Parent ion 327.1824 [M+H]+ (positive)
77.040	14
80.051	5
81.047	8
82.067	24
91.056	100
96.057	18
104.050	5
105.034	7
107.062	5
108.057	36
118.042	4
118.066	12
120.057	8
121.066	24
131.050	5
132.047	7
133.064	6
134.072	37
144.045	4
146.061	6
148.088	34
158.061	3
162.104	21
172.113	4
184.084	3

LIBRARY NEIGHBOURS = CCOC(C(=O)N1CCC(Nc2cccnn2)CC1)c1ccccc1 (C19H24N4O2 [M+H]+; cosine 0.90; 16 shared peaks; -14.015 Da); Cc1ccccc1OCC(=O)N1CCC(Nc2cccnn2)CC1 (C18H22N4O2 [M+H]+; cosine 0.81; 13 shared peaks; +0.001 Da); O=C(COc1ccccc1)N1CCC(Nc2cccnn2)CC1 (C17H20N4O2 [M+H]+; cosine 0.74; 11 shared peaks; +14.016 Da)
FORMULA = C18H22N4O2
RDBE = 10
SMILES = COC(C(=O)N1CCC(Nc2cccnn2)CC1)c1ccccc1
INSTRUMENT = Bruker timsTOF Pro 2
COLLISION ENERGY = 60 eV
CCS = 170.9
